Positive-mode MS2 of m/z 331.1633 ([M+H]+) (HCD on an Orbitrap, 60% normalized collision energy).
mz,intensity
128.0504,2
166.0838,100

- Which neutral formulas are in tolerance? C8H24Cl2N10 (-0.7 ppm), C11H27N2O7P (+1.3 ppm), C16H21F3N2O2 (+1.5 ppm), C14H26N4OS2 (+3.7 ppm); 22 CHNOPSFCl formulas within 5 ppm
- MolecularFormula: C16H21F3N2O2
- For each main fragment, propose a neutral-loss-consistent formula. 166.0838 C7H11F3N+
- Inferred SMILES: CCOc1ccc(NC(=O)CN2CCC(C(F)(F)F)CC2)cc1
